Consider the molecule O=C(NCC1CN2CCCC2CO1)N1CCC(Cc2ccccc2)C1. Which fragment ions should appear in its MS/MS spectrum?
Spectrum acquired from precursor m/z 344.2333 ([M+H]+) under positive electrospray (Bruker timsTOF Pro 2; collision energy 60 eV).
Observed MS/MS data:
Strong, 30-100% | 91.055 [C7H7+] 183.113 [C9H15N2O2+] 117.070 [C9H9+] 138.092 [C8H12NO+]
Medium, 5-30% | 122.097 [C8H12N+] 140.107 [C8H14NO+] 145.102 [C11H13+] 98.097 [C6H12N+]
CCS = 186.6
